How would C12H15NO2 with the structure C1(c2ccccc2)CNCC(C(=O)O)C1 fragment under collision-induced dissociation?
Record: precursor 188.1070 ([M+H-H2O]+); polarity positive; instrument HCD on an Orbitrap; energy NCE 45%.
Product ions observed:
INTERMEDIATE:
55.018 [C3H3O+] 84.044 [C4H6NO+] 91.054 [C7H7+] 105.069 [C8H9+] 117.069 [C9H9+] 128.062 [C10H8+] 130.065 [C9H8N+] 131.085 [C10H11+] 160.112 [C11H14N+] 188.107 [C12H14NO+]
DOMINANT:
44.049 [C2H6N+] 144.080 [C10H10N+]
